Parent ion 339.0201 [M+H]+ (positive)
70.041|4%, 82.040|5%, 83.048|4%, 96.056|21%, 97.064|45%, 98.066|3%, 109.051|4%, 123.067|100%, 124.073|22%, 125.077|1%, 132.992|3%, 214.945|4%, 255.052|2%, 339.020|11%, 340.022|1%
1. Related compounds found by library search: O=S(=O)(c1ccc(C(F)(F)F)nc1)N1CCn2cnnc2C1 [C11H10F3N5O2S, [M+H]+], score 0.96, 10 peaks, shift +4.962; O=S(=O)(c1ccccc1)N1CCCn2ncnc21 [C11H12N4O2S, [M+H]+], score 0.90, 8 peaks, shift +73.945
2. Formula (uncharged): C10H9F3N4O2S2
3. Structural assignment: O=S(=O)(c1ccc(C(F)(F)F)s1)N1CCn2cnnc2C1
4. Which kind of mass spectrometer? Bruker timsTOF Pro 2
5. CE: 40 eV
6. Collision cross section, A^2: 170.8
